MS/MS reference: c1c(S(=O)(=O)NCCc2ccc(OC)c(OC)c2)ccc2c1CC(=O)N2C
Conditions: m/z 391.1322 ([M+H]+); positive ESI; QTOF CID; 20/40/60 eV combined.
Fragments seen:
mz <- c(91.0542, 105.0700, 118.0651, 121.0650, 133.0650, 134.0702, 135.0443, 146.0604, 150.0681, 152.0832, 162.0553, 164.0838, 165.0917, 210.0221, 374.1053, 391.1308)
intensity <- c(0.07, 0.06, 0.05, 0.05, 0.05, 0.10, 0.06, 0.20, 0.21, 0.10, 0.20, 0.07, 1.00, 0.08, 0.12, 0.08)
annotation <- c("C7H7+", "C8H9+", "C8H8N+", "C8H9O+", "C9H9O+", NA, "C8H7O2+", "C9H8NO+", "C9H10O2+", "C9H12O2+", "C9H8NO2+", "C10H12O2+", "C10H13O2+", "C9H8NO3S+", "C19H20NO5S+", "C19H23N2O5S+")
Ion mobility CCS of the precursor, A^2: 180.5
